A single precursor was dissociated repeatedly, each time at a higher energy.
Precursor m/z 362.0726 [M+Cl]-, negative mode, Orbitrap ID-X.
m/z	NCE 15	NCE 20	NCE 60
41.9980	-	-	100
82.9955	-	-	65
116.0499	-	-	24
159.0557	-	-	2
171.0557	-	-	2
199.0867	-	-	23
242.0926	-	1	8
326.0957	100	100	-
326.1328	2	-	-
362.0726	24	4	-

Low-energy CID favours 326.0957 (C17H16N3O2S-), whereas high-energy CID favours 41.9980 (CNO-).
Formula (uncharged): C17H17N3O2S. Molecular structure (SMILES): O=C(NCCCNC(=O)c1cccs1)c1cc2ccccc2[nH]1.
